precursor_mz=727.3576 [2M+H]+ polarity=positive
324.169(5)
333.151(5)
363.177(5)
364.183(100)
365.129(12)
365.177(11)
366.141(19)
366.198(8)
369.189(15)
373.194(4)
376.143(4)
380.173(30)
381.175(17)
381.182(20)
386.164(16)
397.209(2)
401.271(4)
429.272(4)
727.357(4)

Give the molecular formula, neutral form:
C22H22FN3O
What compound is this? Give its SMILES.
CNC(=O)c1ccc(CN2CC=C(c3c[nH]c4cc(F)ccc34)CC2)cc1
Instrument:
Bruker timsTOF Pro 2
Which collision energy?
20 eV
Collision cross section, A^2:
262.8
